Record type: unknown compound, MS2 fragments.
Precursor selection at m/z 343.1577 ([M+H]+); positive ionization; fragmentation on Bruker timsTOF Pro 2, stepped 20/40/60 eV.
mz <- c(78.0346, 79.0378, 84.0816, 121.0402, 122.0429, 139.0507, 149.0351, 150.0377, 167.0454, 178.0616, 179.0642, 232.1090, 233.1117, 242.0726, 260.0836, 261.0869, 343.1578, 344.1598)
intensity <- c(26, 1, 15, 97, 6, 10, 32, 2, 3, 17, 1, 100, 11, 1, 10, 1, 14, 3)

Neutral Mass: 342.1492
Precursor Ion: C18H20FN4O2+
Fragments: 232.1090 C12H14N3O2+; 178.0616 C8H8N3O2+; 149.0351 C7H5N2O2+; 121.0402 C6H5N2O+; 84.0816 C5H10N+
Diagnostic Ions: 84.0816 = tetrahydropyridinium (piperidine type)
Formula: C18H19FN4O2
Rdbe: 11
Groups: amide; aniline nitrogen; benzene ring; pyridine; piperidine; aryl fluoride
Smiles: NC(=O)c1ccc(C(=O)N2CCC(Nc3ccccc3F)CC2)nc1
